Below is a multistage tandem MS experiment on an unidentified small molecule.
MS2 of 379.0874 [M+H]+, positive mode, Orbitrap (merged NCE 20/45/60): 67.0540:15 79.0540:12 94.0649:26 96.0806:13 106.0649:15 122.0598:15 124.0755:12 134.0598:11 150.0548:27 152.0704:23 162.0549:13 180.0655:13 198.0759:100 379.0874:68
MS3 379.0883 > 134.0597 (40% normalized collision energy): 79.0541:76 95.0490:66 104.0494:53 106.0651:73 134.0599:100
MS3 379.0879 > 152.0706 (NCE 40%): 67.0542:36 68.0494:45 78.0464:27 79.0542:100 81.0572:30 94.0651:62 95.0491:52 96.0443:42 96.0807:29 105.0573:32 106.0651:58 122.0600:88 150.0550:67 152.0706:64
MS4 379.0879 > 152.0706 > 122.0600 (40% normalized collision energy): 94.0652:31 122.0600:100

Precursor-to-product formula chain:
C18H20ClN2O3S+ -(C10H12ClNO2S)-> C8H8NO+
C18H20ClN2O3S+ -(C10H10ClNOS)-> C8H10NO2+ -(CH2O)-> C7H8NO+
Formula	C18H19ClN2O3S
Smiles	O=C(c1coc(C2CCOCC2)n1)N1CCCSc2ccc(Cl)cc21
Name	7-chloro-5-[2-(oxan-4-yl)-1,3-oxazole-4-carbonyl]-2,3,4,5-tetrahydro-1,5-benzothiazepine
